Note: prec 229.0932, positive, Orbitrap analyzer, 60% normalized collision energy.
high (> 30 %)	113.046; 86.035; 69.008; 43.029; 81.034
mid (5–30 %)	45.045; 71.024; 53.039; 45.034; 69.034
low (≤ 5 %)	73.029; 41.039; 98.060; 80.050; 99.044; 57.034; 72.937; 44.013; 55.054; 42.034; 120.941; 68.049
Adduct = [M+H]+
Neutral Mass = 228.0859
Precursor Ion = C8H13N4O4+
Fragments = 113.046 C3H5N4O+, 81.034 C5H5O+, 53.039 C4H5+
Formula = C8H12N4O4
Rdbe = 5
Class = Triazinones
Groups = alcohol
Smiles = Nc1ncn(C2CC(O)C(CO)O2)c(=O)n1
Name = Decitabine
